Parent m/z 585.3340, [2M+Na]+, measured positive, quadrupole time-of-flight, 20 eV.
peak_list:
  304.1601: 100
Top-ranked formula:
C12H22F3N3O
Which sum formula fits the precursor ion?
C24H44F6N6NaO2+
